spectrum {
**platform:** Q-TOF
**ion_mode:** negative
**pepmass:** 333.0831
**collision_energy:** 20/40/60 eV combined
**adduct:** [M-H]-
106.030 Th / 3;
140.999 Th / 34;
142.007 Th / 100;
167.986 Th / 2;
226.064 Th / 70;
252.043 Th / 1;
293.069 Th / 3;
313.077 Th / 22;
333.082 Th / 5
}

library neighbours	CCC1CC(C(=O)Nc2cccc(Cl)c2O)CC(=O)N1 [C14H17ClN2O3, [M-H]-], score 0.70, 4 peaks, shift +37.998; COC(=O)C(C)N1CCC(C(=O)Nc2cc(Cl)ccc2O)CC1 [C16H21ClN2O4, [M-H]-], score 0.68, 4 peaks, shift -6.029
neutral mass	334.0896
formula	C14H17ClF2N2O3
rdbe	6
smiles	C1COCC1COc1ccc(Cl)cc1NC(=O)NCC(F)F
name	1-{5-chloro-2-[(oxolan-3-yl)methoxy]phenyl}-3-(2,2-difluoroethyl)urea
